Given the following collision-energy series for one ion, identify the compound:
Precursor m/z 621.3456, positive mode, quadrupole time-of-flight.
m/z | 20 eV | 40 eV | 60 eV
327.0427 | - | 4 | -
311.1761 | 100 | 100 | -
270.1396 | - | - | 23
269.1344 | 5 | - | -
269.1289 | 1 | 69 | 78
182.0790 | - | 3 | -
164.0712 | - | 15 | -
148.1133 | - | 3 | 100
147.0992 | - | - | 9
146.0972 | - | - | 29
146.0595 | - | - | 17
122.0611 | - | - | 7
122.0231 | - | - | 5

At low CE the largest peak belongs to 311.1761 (C19H23N2O2+); by high CE, 148.1133 (C10H14N+) is largest.
adduct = [2M+H]+
fragments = 311.1761 C19H23N2O2+; 269.1289 C16H17N2O2+; 164.0712 C9H10NO2+; 148.1133 C10H14N+; 146.0972 C10H12N+; 146.0595 C9H8NO+
formula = C19H22N2O2
smiles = Cc1cc2c(cc1C)N(C(=O)c1ncccc1OC(C)C)CC2
